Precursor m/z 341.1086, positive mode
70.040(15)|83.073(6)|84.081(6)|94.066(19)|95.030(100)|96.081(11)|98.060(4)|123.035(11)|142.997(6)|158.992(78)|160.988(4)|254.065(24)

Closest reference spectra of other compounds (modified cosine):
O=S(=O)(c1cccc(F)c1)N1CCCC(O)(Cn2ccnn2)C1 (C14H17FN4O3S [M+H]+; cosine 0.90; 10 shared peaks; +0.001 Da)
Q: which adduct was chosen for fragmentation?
[M+H]+
Molecule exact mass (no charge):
340.1005
Chemical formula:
C14H17FN4O3S
Calculated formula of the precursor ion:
C14H18FN4O3S+
Notable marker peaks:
84.081 = tetrahydropyridinium (piperidine type)
Groups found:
alcohol; sulfonamide; benzene ring; piperidine; aryl fluoride
Give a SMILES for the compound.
O=S(=O)(c1ccc(F)cc1)N1CCCC(O)(Cn2ccnn2)C1
Instrument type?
Bruker timsTOF Pro 2
Which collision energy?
40 eV
Collision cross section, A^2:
174.4
